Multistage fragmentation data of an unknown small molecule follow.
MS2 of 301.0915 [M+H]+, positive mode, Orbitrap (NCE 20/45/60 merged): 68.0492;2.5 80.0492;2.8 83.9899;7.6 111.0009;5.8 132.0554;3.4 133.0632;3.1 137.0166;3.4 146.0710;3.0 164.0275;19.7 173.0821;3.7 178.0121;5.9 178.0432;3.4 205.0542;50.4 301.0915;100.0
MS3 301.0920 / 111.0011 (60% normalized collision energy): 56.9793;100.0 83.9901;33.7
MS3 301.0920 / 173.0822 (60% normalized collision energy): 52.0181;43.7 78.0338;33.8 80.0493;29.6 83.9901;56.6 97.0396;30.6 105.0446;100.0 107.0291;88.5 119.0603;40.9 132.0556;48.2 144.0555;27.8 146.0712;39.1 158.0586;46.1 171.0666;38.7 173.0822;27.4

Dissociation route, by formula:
C15H14FN4S+, minus C11H11FN2 gives C4H3N2S+
C15H14FN4S+, minus C6H5FS gives C9H9N4+
1. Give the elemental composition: C15H13FN4S
2. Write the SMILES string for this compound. Cc1cc(C)n(-c2nccnc2Sc2ccccc2F)n1
